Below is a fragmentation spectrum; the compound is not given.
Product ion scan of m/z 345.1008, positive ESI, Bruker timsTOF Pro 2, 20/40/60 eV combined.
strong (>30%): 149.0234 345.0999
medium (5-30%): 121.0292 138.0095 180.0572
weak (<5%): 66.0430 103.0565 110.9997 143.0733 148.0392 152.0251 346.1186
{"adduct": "[M+H]+", "formula": "C18H17ClN2O3", "rdbe": "11", "groups": "amide, aniline nitrogen, benzene ring, pyrrolidine, aryl chloride", "smiles": "O1COc2cccc(C(=O)NC3CCN(c4cccc(Cl)c4)C3)c21"}
